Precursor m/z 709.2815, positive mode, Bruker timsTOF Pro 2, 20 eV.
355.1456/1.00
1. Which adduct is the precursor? [2M+H]+
2. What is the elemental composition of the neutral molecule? C20H19FN2O3
